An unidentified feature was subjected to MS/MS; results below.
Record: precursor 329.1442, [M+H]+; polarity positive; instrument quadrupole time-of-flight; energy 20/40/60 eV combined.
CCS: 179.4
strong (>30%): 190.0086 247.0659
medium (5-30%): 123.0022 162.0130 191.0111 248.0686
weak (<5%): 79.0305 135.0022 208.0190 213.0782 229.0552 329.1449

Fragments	247.0659 C11H11N4OS+, 190.0086 C8H4N3OS+, 162.0130 C7H4N3S+
Formula	C17H20N4OS
Rdbe	10
Smiles	O=C(c1csc(-c2ncccn2)n1)N(C1CCCCC1)C1CC1
